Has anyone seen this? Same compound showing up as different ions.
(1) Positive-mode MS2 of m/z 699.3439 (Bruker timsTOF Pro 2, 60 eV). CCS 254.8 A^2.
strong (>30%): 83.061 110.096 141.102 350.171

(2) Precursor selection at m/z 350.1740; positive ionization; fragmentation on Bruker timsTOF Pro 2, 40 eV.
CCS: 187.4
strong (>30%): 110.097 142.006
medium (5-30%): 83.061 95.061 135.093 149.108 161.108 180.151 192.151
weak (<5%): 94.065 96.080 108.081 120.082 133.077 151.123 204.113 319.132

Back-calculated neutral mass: 349.1683 from 699.3439 as [2M+H]+, 349.1667 from 350.1740 as [M+H]+.
Formula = C17H24ClN5O
Fragments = from the [M+H]+ precursor, 149.108 C9H13N2+; 142.006 C6H5ClNO+; 110.097 C7H12N+; 95.061 C5H7N2+; 83.061 C4H7N2+
Smiles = CN1CCCC(CNC(=O)c2cc(Cl)cn2C)C1c1cncn1C
